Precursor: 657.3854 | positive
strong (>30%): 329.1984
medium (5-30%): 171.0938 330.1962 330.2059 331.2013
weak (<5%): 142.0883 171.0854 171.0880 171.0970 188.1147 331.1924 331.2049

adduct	[2M+H]+
neutral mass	328.1899
formula	C18H24N4O2
smiles	CC(=O)NC(C(=O)NC(C)c1ccc(-n2ccnc2)cc1)C(C)C
instrument	Bruker timsTOF Pro 2
collision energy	40 eV
